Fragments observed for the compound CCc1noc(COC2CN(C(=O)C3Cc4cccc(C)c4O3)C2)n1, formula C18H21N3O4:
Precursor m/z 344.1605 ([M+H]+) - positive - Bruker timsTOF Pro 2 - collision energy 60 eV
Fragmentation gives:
Minor, 0-5%	81.0571, 111.0559, 115.0551
Moderate, 5-30%	77.0388, 79.0546, 81.0451, 103.0549, 133.0656
Major, 30-100%	105.0707
